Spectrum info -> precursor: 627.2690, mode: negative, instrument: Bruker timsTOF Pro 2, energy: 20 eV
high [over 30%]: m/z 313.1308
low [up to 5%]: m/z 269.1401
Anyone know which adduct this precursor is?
[2M-H]-
Neutral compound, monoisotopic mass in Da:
314.1379
How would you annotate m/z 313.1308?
C16H17N4O3-
Identify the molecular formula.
C16H18N4O3
Total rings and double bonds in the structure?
10
Identify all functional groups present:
carboxylic acid; amide; benzene ring
Tentative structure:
Cc1nc(C)n(-c2ccc(C(=O)N(CC(=O)O)C3CC3)cc2)n1
